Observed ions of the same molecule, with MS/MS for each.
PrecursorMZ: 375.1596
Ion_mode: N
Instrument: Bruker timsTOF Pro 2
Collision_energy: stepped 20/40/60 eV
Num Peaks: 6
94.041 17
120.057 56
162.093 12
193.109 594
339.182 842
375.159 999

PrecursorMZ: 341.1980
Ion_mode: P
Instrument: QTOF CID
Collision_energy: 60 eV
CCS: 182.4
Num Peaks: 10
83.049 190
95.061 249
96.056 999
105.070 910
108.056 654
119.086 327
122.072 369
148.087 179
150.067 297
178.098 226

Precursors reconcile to 340.1902 from 375.1596 as [M+Cl]-, 340.1907 from 341.1980 as [M+H]+.
Formula: C19H24N4O2
Fragments: from the [M+Cl]- precursor, 339.182 C19H23N4O2-; 193.109 C9H13N4O-; 120.057 C6H6N3-
Smiles: Cc1ccccc1CCC(=O)NC1CCOCC1Nc1ccncn1
